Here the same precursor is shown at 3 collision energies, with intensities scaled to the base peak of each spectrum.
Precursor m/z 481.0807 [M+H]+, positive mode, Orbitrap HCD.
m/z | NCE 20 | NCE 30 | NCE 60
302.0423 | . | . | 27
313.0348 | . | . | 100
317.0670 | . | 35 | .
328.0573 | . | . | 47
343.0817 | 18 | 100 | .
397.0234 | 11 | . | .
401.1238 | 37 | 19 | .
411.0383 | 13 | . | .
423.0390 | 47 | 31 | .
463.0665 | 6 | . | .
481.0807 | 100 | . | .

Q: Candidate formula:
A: C21H20O11S
Q: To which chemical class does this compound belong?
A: 1-benzopyrans
Q: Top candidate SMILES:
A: COc1c2c(c(O)c3c(=O)c4c(OC)c(OS(=O)(=O)O)ccc4oc13)C1CCCC(C)(O2)O1
